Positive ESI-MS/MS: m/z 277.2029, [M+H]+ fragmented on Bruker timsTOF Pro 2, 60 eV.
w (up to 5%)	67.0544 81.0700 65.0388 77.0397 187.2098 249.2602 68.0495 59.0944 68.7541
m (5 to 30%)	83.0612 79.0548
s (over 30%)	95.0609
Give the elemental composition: C15H24N4O
What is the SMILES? CN(Cc1ccn(C)n1)C(=O)NC(C1CCC1)C1CC1
Which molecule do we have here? 3-[cyclobutyl(cyclopropyl)methyl]-1-methyl-1-[(1-methyl-1H-pyrazol-3-yl)methyl]urea
